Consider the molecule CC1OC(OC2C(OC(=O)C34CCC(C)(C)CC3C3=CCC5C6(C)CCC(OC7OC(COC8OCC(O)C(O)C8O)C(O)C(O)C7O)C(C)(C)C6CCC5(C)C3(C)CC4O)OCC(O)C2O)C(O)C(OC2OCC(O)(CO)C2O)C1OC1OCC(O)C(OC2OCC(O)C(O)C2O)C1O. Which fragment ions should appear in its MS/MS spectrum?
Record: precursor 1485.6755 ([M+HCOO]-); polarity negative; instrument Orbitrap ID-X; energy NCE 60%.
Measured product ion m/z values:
ABUNDANT (> 30 %): 85.029 [C4H5O2-],71.013 [C3H3O2-],131.035 [C5H7O4-],115.040 [C5H7O3-],113.024 [C5H5O3-],73.029 [C3H5O2-],89.024 [C3H5O3-].
